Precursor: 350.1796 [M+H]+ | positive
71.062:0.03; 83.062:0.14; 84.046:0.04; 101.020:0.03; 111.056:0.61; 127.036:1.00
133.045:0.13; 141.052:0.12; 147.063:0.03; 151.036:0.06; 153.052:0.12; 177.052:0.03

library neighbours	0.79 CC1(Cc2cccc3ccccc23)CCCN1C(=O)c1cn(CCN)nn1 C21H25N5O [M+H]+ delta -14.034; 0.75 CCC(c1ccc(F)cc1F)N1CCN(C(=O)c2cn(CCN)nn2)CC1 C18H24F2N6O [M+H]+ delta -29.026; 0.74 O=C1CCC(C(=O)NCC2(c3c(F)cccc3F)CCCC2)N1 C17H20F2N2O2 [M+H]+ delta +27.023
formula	C17H21F2N5O
precursor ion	C17H22F2N5O+
fragments	153.052 C9H7F2+; 151.036 C9H5F2+; 141.052 C8H7F2+; 133.045 C9H6F+; 127.036 C7H5F2+
smiles	C1CN(C(=O)c2cn(CCN)nn2)C(C)(Cc2ccc(F)c(F)c2)C1
instrument	Bruker timsTOF Pro 2
collision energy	60 eV
